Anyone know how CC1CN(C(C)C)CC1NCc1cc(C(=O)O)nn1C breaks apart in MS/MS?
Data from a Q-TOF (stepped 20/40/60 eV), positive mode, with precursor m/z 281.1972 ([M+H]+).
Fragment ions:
+++ (> 30 %)	281.1983 139.0509
++ (5–30 %)	141.1395 127.1245 126.1287 84.0813
+ (≤ 5 %)	237.2086
CCS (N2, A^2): 162.7
